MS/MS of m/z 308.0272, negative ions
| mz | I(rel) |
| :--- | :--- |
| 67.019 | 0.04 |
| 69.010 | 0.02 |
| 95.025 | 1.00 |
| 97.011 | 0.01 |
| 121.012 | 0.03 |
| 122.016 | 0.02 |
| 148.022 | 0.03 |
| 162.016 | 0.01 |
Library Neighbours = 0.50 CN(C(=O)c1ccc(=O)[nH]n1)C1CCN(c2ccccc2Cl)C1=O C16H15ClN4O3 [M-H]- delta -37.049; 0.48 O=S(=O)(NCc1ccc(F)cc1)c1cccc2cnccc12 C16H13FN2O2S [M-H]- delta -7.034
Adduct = [M-H]-
Formula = C13H12ClN3O2S
Precursor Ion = C13H11ClN3O2S-
Fragments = 121.012 C7H5S-, 95.025 C4H3N2O-, 67.019 C4H3O-
Rdbe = 9
Smiles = O=C(NC1CCCc2sc(Cl)cc21)c1ccc(=O)[nH]n1
Instrument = Bruker timsTOF Pro 2
Collision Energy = 60 eV
Ccs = 177.1
